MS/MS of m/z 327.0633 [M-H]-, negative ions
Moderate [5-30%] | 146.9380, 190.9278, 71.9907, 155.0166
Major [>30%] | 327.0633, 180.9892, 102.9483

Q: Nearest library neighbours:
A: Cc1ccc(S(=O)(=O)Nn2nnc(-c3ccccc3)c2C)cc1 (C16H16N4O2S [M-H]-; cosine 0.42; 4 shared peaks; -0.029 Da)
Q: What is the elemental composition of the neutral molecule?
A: C17H16N2OS2
Q: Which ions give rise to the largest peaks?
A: 180.9892 C7H5N2S2-
Q: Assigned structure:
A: Cc1ccc(CC(=O)Nc2nc(-c3cccs3)cs2)c(C)c1
Q: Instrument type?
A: Orbitrap ID-X
Q: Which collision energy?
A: merged NCE 20/45/60
